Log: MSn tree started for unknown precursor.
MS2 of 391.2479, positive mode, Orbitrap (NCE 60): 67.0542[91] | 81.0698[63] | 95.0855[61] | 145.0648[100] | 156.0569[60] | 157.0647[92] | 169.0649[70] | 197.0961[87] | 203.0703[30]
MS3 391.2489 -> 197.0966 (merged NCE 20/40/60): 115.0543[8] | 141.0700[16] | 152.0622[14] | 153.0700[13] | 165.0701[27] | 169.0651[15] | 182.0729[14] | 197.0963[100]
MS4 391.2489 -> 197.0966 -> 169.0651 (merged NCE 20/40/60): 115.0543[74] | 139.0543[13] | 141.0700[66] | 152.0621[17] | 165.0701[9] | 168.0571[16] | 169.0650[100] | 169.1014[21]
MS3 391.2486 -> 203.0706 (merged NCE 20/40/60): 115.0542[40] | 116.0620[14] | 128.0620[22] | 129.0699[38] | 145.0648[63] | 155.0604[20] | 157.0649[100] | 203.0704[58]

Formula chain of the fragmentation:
C23H35O5+ -(C9H22O4)-> C14H13O+ -(C2H4)-> C12H9O+
C23H35O5+ -(C11H24O2)-> C12H11O3+
- Which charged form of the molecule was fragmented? [M+H]+
- Formula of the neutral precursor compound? C23H34O5
- Resolved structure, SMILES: CCCCCC(O)CCC1C(O)CC2Cc3c(cccc3OCC(=O)O)CC21
- So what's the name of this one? Treprostinil
